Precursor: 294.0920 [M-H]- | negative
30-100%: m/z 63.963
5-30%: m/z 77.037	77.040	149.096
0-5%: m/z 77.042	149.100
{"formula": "C13H17N3O3S", "fragments": "77.040 C6H5-, 63.963 O2S-", "rdbe": "7", "smiles": "Cc1nc(NS(=O)(=O)c2ccccc2C(C)(C)C)no1", "instrument": "Bruker timsTOF Pro 2", "collision_energy": "60 eV", "ccs": "166.5"}
